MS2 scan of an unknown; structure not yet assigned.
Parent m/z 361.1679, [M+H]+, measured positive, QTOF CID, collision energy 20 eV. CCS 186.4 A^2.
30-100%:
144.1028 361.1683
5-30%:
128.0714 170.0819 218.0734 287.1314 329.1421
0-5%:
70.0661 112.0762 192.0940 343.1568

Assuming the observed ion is [M+H]+, M is 361.1679 - 1.0073 = 360.1606 Da.
Accurate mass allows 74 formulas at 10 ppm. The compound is C18H21FN4O3 (+2.4 ppm, 10 rings plus double bonds).
Explaining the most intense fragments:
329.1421 C17H18FN4O2+, loss of methanol (CH4O)
287.1314 C15H16FN4O+, loss of C3H6O2
218.0734 C11H9FN3O+, loss of C7H13NO2
170.0819 C8H12NO3+, loss of C10H10FN3
144.1028 C7H14NO2+, loss of C11H8FN3O
128.0714 C6H10NO2+, loss of C12H12FN3O
Likely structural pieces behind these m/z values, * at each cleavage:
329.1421 *C(=O)CC1CCCN1C(=O)Nc1cc(-c2ccc(F)cc2)n(C)n1
287.1314 *C1CCCN1C(=O)Nc1cc(-c2ccc(F)cc2)n(C)n1
218.0734 *C(=O)Nc1cc(-c2ccc(F)cc2)n(C)n1
170.0819 *C(=O)N1CCCC1CC(=O)OC
These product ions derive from COC(=O)CC1CCCN1C(=O)Nc1cc(-c2ccc(F)cc2)n(C)n1, molecular formula C18H21FN4O3.
